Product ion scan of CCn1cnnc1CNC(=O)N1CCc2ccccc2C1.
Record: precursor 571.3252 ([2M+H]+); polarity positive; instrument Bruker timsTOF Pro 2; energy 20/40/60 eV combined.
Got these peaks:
{"peaks": [[110.071,94],[119.075,21],[134.097,561],[153.077,999],[286.167,967]]}
CCS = 225.2
